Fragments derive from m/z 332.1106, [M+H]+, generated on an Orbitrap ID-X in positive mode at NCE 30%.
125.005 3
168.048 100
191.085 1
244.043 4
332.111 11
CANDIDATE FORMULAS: C13H18F5NOS (+1.2 ppm), C13H21N3O3S2 (+2.7 ppm), C10H17ClF3N5O2 (+3.1 ppm), C16H12F3N5 (-3.5 ppm); 33 CHNOPSFCl formulas within 5 ppm
FORMULA: C13H21N3O3S2
FRAGMENTS: 168.048 C8H10NOS+; 125.005 C6H5OS+
RDBE: 5
SMILES: N(CCN1CCN(S(C)(=O)=O)CC1)C(=O)c1cc(C)cs1
